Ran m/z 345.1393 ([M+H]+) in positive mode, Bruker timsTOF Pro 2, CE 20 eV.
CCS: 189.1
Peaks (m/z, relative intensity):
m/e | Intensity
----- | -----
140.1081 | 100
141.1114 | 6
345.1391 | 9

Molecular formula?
C17H20N4O2S
Which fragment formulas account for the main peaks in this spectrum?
140.1081 C8H14NO+
Structure, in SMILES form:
O=C(Nc1ccccc1)c1nnc(CN2CCOCC23CCC3)s1
